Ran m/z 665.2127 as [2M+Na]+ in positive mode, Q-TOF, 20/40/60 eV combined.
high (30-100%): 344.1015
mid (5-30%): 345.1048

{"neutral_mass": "321.1113", "formula": "C18H15N3O3", "precursor_ion": "C36H30N6NaO6+", "fragments": "344.1015 C18H15N3NaO3+"}
